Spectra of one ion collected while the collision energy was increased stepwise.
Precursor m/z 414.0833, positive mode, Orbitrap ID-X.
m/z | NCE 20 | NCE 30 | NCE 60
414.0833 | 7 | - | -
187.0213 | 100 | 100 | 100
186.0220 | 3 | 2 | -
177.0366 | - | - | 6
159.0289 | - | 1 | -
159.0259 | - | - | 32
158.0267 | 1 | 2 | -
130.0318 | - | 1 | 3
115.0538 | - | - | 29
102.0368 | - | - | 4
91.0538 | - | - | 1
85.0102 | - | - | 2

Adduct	[M+H]+
Fragments	187.0213 C11H7OS+, 159.0259 C10H7S+
Formula	C21H19NO4S2
Smiles	COc1ccc(S(=O)(=O)C2CN(C(=O)c3ccc(-c4cccs4)cc3)C2)cc1
